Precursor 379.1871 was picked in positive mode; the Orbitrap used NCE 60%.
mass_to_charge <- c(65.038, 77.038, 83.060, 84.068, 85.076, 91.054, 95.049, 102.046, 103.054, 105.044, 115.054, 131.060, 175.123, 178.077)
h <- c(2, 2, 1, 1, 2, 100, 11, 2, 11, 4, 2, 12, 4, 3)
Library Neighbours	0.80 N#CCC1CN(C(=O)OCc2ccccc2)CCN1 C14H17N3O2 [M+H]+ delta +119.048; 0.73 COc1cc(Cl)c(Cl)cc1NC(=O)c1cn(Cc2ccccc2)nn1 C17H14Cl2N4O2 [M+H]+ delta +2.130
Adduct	[M+H]+
Formula	C20H22N6O2
Diagnostic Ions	91.054 = benzyl/tropylium; 77.038 = phenyl
Smiles	O=C(OCc1ccccc1)N1CCN(C(c2ccccc2)c2nn[nH]n2)CC1
Name	Benzyl 4-(phenyl(1H-tetrazol-5-yl)methyl)piperazine-1-carboxylate
